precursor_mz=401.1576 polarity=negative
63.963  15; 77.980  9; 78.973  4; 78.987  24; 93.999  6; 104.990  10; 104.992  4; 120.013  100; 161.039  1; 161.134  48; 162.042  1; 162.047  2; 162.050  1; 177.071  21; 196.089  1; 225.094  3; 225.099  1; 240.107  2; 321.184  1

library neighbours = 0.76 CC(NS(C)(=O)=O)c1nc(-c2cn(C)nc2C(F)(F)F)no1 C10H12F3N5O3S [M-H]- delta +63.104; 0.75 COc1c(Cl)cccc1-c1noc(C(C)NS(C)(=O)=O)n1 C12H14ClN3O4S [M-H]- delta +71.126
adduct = [M-H]-
neutral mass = 402.1647
formula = C18H30N2O4S2
fragments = 177.071 C6H13N2O2S-; 161.134 C12H17-; 120.013 C3H6NO2S-; 78.987 CH3O2S-; 63.963 O2S-
groups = sulfonamide, benzene ring, piperidine
smiles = Cc1cc(C(C)(C)C)cc(C)c1S(=O)(=O)N1CCC(NS(C)(=O)=O)CC1
instrument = Bruker timsTOF Pro 2
collision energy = 60 eV
ccs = 203.9
